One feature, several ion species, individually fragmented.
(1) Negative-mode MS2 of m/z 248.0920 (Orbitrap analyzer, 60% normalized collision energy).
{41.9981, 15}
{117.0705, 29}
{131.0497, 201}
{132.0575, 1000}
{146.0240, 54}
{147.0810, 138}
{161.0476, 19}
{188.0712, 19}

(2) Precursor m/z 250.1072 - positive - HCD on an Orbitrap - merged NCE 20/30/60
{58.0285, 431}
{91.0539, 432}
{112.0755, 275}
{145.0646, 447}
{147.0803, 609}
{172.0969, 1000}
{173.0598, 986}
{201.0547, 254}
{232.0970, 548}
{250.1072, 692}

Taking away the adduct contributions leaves 249.0993 from 248.0920 as [M-H]-, 249.0999 from 250.1072 as [M+H]+.
1. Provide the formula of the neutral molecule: C13H15NO4
2. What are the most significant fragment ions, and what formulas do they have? from the [M+H]+ precursor, 232.0970 C13H14NO3+, 173.0598 C11H9O2+, 147.0803 C10H11O+, 145.0646 C10H9O+, 91.0539 C7H7+
3. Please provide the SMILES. COc1cccc(C2C(C(=O)O)CC(=O)N2C)c1
